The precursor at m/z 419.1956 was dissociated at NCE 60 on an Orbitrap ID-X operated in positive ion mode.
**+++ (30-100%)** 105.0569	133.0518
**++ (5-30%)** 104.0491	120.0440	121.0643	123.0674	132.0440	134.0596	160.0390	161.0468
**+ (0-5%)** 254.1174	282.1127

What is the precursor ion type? [M+H]+. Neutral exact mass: 418.1893. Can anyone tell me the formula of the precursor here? C25H27N2O4+. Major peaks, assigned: 133.0518 C8H7NO+; 105.0569 C7H7N+; 104.0491 C7H6N+. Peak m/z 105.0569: C7H7N+. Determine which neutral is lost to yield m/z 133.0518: C17H20NO3. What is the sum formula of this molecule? C25H26N2O4. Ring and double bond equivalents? 14. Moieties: amide, benzene ring. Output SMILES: CCOc1ccccc1NC(=O)c1cccc(NC(=O)COc2c(C)cccc2C)c1.
